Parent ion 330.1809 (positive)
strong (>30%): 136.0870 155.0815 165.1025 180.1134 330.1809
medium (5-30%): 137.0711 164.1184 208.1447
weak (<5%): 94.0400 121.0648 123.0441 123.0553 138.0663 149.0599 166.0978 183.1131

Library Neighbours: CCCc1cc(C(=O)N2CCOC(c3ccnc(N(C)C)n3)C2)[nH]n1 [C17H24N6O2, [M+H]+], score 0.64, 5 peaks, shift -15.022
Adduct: [M+H]+
Neutral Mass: 329.1739
Formula: C18H23N3O3
Fragments: 208.1447 C11H18N3O+; 180.1134 C9H14N3O+; 165.1025 C9H13N2O+; 164.1184 C9H14N3+; 138.0663 C6H8N3O+; 137.0711 C7H9N2O+; 136.0870 C7H10N3+; 121.0648 C8H9O+
Smiles: CCn1nc(C(C)C)cc1C(=O)N1CCOc2cc(O)ccc2C1
Instrument: Orbitrap ID-X
Collision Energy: stepped or merged NCE 20/45/60
